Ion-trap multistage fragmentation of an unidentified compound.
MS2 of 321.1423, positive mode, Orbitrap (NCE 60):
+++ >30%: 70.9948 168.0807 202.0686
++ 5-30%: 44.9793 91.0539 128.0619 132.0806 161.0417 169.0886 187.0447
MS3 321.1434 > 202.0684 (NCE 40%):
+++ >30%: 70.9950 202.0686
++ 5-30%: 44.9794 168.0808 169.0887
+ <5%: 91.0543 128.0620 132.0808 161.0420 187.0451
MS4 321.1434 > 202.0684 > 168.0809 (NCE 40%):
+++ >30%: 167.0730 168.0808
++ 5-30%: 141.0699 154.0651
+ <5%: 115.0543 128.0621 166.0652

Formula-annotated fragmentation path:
C17H22FN2OS+ -(C5H10FNO)-> C12H12NS+ -(H2S)-> C12H10N+
1. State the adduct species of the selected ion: [M+H]+
2. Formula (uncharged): C17H21FN2OS
3. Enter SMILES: OCC1CC(F)CN1Cc1csc(CCc2ccccc2)n1
4. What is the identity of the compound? [(2S,4S)-4-fluoro-1-{[2-(2-phenylethyl)-1,3-thiazol-4-yl]methyl}pyrrolidin-2-yl]methanol
